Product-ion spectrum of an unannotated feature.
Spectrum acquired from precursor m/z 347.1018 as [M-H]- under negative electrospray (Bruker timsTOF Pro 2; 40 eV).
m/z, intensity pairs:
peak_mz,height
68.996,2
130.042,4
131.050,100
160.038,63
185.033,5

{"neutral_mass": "348.1086", "precursor_ion": "C18H14F3N2O2-", "fragments": "185.033 C8H4F3N2-, 160.038 C7H5F3N-, 131.050 C9H7O-, 130.042 C9H6O-", "formula": "C18H15F3N2O2", "rdbe": "11", "groups": "amide; benzene ring; pyridine; furan; trifluoromethyl", "smiles": "FC(F)(F)c1ccc(C(=O)NCCc2cc3ccccc3o2)c(C)n1"}
